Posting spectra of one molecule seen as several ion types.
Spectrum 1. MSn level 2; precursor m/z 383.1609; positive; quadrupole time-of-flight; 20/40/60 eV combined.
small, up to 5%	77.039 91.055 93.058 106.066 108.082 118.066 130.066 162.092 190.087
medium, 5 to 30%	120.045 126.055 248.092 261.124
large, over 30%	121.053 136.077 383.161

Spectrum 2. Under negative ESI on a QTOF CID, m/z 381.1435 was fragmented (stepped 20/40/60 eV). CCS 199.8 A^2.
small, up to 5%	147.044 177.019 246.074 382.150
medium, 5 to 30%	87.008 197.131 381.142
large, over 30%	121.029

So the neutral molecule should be 382.1536 from 383.1609 as [M+H]+, 382.1508 from 381.1435 as [M-H]-.
Q: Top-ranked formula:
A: C21H22N2O5
Q: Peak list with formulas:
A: from the [M-H]- precursor, 121.029 C7H5O2-
Q: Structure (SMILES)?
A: COc1ccccc1N1CC(C(=O)N2CCOc3cc(O)ccc3C2)CC1=O
